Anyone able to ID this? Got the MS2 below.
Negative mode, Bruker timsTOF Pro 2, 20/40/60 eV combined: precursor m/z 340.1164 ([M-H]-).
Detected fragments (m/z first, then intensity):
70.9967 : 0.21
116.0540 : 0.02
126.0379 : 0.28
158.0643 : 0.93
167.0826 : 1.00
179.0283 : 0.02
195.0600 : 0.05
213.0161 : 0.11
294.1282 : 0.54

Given [M-H]-, one obtains M = 340.1164 + 1.0073 = 341.1237 Da.
61 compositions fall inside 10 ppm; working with C15H23N3O2S2 (+1.5 ppm; RDBE 6).
Explaining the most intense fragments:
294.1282 C14H20N3O2S-, loss of CH2S
213.0161 C8H9N2OS2-, loss of C7H13NO
195.0600 C9H11N2OS-, loss of C6H11NOS
167.0826 C8H11N2O2-, loss of C7H11NS2
158.0643 C7H12NOS-, loss of C8H10N2OS
126.0379 C6H8NS-, loss of C9H14N2O2S
70.9967 C3H3S-, loss of C12H19N3O2S
The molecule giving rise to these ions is CCc1nc(C)c(C(=O)N2CSCC2C(=O)NC(C)CC)s1 (C15H23N3O2S2).
